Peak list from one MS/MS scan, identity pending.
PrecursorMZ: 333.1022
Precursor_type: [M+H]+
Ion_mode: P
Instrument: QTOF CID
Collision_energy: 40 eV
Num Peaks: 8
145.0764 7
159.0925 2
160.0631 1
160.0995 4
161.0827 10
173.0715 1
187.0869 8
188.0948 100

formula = C15H16N4O3S
smiles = CCc1cc(=O)c2cc(NS(=O)(=O)c3cn(C)cn3)ccc2[nH]1
name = N-(2-ethyl-4-oxo-1,4-dihydroquinolin-6-yl)-1-methyl-1H-imidazole-4-sulfonamide
